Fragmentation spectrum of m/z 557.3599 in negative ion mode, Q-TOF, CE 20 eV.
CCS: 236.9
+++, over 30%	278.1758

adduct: [2M-H]-
formula: C16H25NO3
fragments: 278.1758 C16H24NO3-
